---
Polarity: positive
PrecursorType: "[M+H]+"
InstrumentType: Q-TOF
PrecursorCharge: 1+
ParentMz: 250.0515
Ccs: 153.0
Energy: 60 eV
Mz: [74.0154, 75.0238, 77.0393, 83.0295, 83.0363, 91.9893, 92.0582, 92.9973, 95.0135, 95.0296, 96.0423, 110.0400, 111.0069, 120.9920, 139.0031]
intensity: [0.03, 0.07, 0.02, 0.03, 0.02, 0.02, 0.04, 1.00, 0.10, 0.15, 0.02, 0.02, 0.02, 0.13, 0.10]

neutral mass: 249.0437
precursor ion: C12H9FNO4+
fragments: 120.9920 C6HO3+; 95.0296 C6H4F+; 92.9973 C5HO2+
formula: C12H8FNO4
rdbe: 9
groups: carboxylic acid; amide; benzene ring; furan; aryl fluoride
smiles: O=C(O)c1coc(C(=O)Nc2cccc(F)c2)c1
